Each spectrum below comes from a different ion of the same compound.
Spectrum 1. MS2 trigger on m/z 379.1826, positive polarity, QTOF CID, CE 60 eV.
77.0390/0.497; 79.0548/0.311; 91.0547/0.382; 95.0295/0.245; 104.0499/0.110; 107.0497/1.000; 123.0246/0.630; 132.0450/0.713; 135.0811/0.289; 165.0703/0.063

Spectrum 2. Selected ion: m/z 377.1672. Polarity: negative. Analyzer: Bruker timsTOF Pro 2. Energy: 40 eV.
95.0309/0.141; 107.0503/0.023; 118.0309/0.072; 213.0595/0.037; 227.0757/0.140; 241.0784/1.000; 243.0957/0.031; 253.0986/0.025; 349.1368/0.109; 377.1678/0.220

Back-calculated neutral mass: 378.1753 from 379.1826 as [M+H]+, 378.1745 from 377.1672 as [M-H]-.
{"formula": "C23H23FN2O2", "fragments": "from the [M+H]+ precursor, 123.0246 C7H4FO+, 107.0497 C7H7O+, 91.0547 C7H7+, 79.0548 C6H7+, 77.0390 C6H5+", "smiles": "CCOc1cccc(CNCc2cccc(NC(=O)c3ccc(F)cc3)c2)c1"}
